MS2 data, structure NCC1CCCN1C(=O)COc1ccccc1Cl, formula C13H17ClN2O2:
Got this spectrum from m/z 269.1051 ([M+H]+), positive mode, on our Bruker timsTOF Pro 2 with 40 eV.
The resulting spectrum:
70.0653 (43, C4H8N+), 82.0653 (9, C5H8N+), 83.0728 (10, C5H9N+), 84.0809 (100, C5H10N+), 113.0154 (10, C6H6Cl+), 125.0841 (18, C7H11NO+), 141.0106 (28, C7H6ClO+)
